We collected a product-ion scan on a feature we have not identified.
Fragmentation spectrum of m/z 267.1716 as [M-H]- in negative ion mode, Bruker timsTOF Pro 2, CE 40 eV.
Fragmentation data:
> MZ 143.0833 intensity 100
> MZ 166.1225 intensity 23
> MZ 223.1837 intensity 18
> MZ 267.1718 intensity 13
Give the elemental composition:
C14H24N2O3
In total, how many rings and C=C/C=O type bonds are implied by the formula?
4
Identify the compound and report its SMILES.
O=C(O)CN1CCN(C(=O)CCC2CCCC2)CC1
